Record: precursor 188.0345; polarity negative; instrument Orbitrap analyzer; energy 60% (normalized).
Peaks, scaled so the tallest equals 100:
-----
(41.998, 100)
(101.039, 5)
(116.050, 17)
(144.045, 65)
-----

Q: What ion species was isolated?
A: [M-H]-
Q: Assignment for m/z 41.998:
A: CNO-
Q: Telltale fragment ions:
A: 41.998 = cyanate
Q: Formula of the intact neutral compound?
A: C10H7NO3
Q: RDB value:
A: 8
Q: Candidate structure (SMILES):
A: O=C(O)c1c[nH]c(=O)c2ccccc12
